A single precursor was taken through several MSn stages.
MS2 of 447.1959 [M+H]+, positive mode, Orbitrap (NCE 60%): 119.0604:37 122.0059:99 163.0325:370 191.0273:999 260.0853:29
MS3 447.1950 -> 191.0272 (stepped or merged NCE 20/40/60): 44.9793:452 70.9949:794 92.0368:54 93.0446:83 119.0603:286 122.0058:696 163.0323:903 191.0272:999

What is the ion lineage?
C24H27N6OS+ -(C15H20N4)-> C9H7N2OS+
1. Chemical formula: C24H26N6OS
2. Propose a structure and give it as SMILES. Cc1nc(-n2cccc2)sc1C(=O)N1CCN(CCn2ccnc2-c2ccccc2)CC1
